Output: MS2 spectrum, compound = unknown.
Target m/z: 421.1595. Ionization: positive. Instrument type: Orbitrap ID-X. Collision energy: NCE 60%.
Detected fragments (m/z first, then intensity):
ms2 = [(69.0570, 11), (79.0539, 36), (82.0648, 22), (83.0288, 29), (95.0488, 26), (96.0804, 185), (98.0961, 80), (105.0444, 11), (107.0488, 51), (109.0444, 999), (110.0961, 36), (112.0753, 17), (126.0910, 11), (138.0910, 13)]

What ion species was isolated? [M+H]+
Elemental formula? C21H25FN2O4S
Write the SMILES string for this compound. c1ccc(OCC(=O)N2CCC(CNS(=O)(=O)Cc3cccc(F)c3)CC2)cc1
